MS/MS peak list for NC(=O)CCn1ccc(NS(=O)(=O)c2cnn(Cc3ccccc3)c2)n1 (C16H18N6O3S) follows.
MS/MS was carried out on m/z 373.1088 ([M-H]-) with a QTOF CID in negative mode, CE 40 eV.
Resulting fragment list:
302.0720(13)
221.0387(100)
157.0770(83)
